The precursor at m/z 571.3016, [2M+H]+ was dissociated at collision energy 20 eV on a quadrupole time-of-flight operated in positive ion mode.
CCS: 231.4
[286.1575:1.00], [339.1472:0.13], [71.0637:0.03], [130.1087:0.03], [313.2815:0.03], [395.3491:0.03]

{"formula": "C16H19N3O2"}
